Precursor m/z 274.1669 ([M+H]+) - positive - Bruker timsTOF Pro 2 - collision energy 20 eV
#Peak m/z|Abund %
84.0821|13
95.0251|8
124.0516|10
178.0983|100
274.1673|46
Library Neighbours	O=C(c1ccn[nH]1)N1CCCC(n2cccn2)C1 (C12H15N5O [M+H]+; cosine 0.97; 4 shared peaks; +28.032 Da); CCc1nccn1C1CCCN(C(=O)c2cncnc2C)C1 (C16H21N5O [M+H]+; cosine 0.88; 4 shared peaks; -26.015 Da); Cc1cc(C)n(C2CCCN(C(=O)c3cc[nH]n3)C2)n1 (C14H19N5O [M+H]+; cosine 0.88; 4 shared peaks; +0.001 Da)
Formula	C14H19N5O
Diagnostic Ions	84.0821 = tetrahydropyridinium (piperidine type)
Groups	amide, piperidine, imidazole, pyrazole
Smiles	CCc1nccn1C1CCCN(C(=O)c2cc[nH]n2)C1
Name	3-(2-ethyl-1H-imidazol-1-yl)-1-(1H-pyrazole-3-carbonyl)piperidine
